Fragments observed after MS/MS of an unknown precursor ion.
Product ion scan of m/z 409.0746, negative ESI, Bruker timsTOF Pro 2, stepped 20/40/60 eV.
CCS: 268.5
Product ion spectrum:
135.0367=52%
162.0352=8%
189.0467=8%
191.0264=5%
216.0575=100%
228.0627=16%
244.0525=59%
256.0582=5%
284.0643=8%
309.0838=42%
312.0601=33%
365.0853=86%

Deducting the [M-H]- adduct from the precursor gives 409.0746 + 1.0073 = 410.0819 Da.
250 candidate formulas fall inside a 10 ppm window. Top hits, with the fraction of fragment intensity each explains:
C15H13ClF2N8O2 +0.2 ppm, 100%
C14H13F2N8O3P +0.6 ppm, 100%
C17H19ClN4O4S +0.8 ppm, 100%
C23H11FN4O3 +0.9 ppm, 100%
C20H12F2N4O4 -1.9 ppm, 100%
In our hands C20H12F2N4O4 and C23H11FN4O3 covered the product ions equally; we went with C20H12F2N4O4 (-1.9 ppm, RDBE 16).
Which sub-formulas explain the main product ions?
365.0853 C19H11F2N4O2-, loss of carbon dioxide (CO2)
312.0601 C16H8F2N3O2-, loss of C4H3NO2
284.0643 C15H8F2N3O-, loss of C5H3NO3
244.0525 C12H7FN3O2-, loss of C8H4FNO2
216.0575 C11H7FN3O-, loss of C9H4FNO3
Formula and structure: C20H12F2N4O4; O=C1CCC2(C(=O)O)N1c1ccc(F)cc1-c1nc(=O)c(-c3ccc(F)cc3)nn12
